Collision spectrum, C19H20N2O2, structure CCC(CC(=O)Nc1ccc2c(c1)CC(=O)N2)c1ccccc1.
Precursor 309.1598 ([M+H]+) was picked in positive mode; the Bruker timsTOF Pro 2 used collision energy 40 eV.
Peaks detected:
m/z	rel. int.	annotation
91.0548	100	C7H7+
92.0499	2	C6H6N+
119.0860	6	C9H11+
121.0774	20	C7H9N2+
146.0606	3	C9H8NO+
147.0562	34	C8H7N2O+
149.0724	16	C8H9N2O+
Ion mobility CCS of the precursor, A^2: 179.1
